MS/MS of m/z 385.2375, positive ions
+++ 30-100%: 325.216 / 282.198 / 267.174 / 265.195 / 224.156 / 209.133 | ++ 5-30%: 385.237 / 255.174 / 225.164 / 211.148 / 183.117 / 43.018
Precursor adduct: [M+H]+. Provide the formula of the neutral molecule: C24H32O4. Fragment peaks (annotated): 325.216 C22H29O2+, 282.198 C20H26O+, 267.174 C19H23O+, 265.195 C20H25+, 225.164 C17H21+, 224.156 C17H20+, 209.133 C16H17+, 183.117 C14H15+. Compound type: Steroids and steroid derivatives / Pregnane steroids. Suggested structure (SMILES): C1CC(=O)C=C2C(C)=CC3C(CCC4(C)C3CCC4(OC(C)=O)C(C)=O)C12C. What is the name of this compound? Megestrol acetate. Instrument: Orbitrap ID-X. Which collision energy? NCE 20/30/60 merged.
